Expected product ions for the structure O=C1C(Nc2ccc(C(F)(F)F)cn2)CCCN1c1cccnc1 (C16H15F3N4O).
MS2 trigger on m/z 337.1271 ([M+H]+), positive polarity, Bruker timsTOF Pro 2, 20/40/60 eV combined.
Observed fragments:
| m/z | I(rel) | Ion |
| ----- | ----- | ----- |
| 78.034 | 8 | C5H4N+ |
| 105.045 | 10 | C6H5N2+ |
| 132.069 | 3 | C8H8N2+ |
| 145.076 | 3 | C9H9N2+ |
| 146.022 | 6 | C6H3F3N+ |
| 147.092 | 100 | C9H11N2+ |
| 175.087 | 8 | C10H11N2O+ |
| 200.056 | 2 | C9H7F3N2+ |
| 215.080 | 6 | C10H10F3N2+ |
| 243.075 | 4 | C11H10F3N2O+ |
| 317.121 | 5 | C16H15F2N4O+ |
| 337.128 | 55 | C16H16F3N4O+ |
CCS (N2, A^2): 177.4
